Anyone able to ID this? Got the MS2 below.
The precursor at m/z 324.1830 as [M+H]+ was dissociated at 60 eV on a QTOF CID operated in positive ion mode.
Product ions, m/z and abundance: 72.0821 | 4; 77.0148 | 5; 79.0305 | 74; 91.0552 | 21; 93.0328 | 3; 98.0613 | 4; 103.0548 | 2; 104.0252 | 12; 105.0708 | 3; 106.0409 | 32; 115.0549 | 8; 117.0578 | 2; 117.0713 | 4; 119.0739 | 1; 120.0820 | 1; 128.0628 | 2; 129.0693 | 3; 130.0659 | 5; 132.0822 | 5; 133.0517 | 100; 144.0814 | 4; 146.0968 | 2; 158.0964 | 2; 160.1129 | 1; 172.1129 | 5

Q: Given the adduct [M+H]+, what is the neutral mass? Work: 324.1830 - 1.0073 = 323.1757 Da.
20 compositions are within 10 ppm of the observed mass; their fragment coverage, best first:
C15H22FN5O2 -0.1 ppm, 100%
C16H26N3O2P -1.7 ppm, 100%
C17H26ClN3O -2.2 ppm, 100%
C18H21N5O +3.4 ppm, 100%
C15H25N5OS -7.0 ppm, 100%
Fragment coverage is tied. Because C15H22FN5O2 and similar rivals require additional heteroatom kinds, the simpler C18H21N5O is chosen (+3.4 ppm; RDBE 11).
Annotated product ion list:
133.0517 C6H5N4+, loss of C12H17NO
115.0549 C9H7+, loss of C9H15N5O
106.0409 C5H4N3+, loss of C13H18N2O
104.0252 C5H2N3+, loss of C13H20N2O
91.0552 C7H7+, loss of C11H15N5O; benzyl/tropylium
79.0305 C4H3N2+, loss of C14H19N3O
77.0148 C4HN2+, loss of C14H21N3O
Substructures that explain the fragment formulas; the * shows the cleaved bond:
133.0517 *CNc1nccnc1C#N
106.0409 *c1nccnc1C#N
104.0252 *c1nccnc1C#N
91.0552 *C(*)c1ccccc1
This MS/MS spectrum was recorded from c1(C2C(CNc3nccnc3C#N)OCCN2CC)ccccc1, which has the formula C18H21N5O.
